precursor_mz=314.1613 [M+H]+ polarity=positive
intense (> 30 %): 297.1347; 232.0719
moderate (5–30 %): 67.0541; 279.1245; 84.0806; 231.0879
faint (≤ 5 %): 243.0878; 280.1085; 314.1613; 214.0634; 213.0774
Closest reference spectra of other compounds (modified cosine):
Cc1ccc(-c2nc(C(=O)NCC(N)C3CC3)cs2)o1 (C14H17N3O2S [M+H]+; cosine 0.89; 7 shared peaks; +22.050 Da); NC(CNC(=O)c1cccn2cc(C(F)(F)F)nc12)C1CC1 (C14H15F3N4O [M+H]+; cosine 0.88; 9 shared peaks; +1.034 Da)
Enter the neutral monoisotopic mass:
313.1539
What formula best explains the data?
C16H19N5O2
Top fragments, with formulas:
297.1347 C16H17N4O2+; 279.1245 C16H15N4O+; 231.0879 C11H11N4O2+; 84.0806 C5H10N+; 67.0541 C5H7+
Substructures:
amide, primary amine, benzene ring, pyrazole
Structure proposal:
NC(=O)c1cc(C(=O)NCC(N)C2CC2)nn1-c1ccccc1
Instrument:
Orbitrap ID-X
Collision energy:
NCE 20%
